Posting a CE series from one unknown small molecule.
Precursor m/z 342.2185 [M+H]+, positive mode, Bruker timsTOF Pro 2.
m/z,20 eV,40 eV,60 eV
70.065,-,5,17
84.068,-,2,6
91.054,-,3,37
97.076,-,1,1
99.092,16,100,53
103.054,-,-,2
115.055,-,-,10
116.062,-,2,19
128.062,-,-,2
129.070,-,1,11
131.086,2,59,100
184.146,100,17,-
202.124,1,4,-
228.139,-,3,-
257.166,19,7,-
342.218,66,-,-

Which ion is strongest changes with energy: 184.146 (C9H18N3O+) at the low end, 131.086 (C10H11+) at the high end.
Major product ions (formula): 257.166 C16H21N2O+, 184.146 C9H18N3O+, 131.086 C10H11+, 129.070 C10H9+, 116.062 C9H8+, 99.092 C5H11N2+, 91.054 C7H7+, 70.065 C4H8N+. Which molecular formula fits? C20H27N3O2. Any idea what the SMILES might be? O=C(CN1CCN(C(=O)Cc2ccc3c(c2)CCC3)CC1)NC1CC1.
